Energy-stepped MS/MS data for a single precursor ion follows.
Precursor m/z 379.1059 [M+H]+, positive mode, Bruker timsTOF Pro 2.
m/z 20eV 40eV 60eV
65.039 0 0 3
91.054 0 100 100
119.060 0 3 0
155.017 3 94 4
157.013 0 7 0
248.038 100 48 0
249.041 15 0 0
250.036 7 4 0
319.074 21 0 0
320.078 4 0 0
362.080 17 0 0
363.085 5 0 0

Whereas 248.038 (C12H10NO3S+) is the most intense fragment under gentle conditions, 91.054 (C7H7+) prevails under harsh ones.
What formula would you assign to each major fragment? 362.080 C16H16N3O5S+, 319.074 C15H15N2O4S+, 248.038 C12H10NO3S+, 155.017 C7H7O2S+, 91.054 C7H7+
Composition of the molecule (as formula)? C16H18N4O5S
What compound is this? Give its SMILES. Cc1ccc(S(=O)(=O)n2ccc(C(=O)NCCC(=O)NC(N)=O)c2)cc1
Give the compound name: N-[3-(carbamoylamino)-3-oxopropyl]-1-(4-methylbenzenesulfonyl)-1H-pyrrole-3-carboxamide
